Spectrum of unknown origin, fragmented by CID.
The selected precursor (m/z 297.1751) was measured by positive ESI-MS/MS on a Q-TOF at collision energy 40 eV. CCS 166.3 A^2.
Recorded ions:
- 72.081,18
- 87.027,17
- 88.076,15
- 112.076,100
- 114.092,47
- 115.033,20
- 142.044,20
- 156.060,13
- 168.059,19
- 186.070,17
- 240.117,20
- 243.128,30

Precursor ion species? [M+H]+. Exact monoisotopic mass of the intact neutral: 296.1671. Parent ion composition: C14H25N4OS+. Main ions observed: 243.128 C10H19N4OS+; 240.117 C11H18N3OS+; 168.059 C7H10N3S+; 142.044 C5H8N3S+; 115.033 C4H7N2S+; 114.092 C6H12NO+; 112.076 C6H10NO+; 72.081 C4H10N+. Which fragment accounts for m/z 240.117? C11H18N3OS+. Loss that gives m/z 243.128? C4H6. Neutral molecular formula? C14H24N4OS. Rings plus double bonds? 5. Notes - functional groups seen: tertiary amine; aniline nitrogen; morpholine. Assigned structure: CCc1nsc(N(CC2CC2)CC2CN(C)CCO2)n1.
